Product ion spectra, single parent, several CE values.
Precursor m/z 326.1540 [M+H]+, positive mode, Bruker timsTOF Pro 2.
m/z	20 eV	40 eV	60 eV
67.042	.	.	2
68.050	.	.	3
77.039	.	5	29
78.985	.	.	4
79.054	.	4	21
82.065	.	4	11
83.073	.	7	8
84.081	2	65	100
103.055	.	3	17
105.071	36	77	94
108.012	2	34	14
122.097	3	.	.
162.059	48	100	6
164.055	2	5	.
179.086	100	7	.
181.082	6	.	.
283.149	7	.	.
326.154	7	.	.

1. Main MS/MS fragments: 162.059 C6H12NO2S+; 108.012 C2H6NO2S+; 105.071 C8H9+; 103.055 C8H7+; 84.081 C5H10N+; 82.065 C5H8N+; 79.054 C6H7+; 77.039 C6H5+
2. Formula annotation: C15H23N3O3S
3. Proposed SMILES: Cc1ccccc1CNC(=O)NC1CCN(S(C)(=O)=O)CC1
